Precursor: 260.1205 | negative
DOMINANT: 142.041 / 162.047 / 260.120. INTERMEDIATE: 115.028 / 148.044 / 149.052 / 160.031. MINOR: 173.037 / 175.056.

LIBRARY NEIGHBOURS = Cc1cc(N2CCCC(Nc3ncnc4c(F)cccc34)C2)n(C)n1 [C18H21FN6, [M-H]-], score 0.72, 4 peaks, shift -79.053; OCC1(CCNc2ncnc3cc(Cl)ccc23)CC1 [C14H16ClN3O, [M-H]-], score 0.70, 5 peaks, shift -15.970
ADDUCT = [M-H]-
NEUTRAL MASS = 261.1277
CANDIDATE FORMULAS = C14H16FN3O (+0.1 ppm), C12H21FNO2P (-6.2 ppm), C14H19N3S (-8.4 ppm); 12 CHNOPSFCl formulas within 10 ppm
FORMULA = C14H16FN3O
RDBE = 8
GROUPS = benzene ring; pyrimidine; aryl fluoride
SMILES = Fc1cccc2c(NCC3CCOCC3)ncnc12
INSTRUMENT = Bruker timsTOF Pro 2
COLLISION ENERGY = 40 eV
CCS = 173.5
